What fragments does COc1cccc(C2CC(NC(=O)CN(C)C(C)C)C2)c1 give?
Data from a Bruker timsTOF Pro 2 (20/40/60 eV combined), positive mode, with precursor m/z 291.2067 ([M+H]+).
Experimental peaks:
mass_to_charge = np.array([86.0974,91.0552,121.0653,131.0499,146.0731,161.0971,178.1231,249.1604,291.2077])
intensity = np.array([70,4,3,3,4,16,4,13,100])
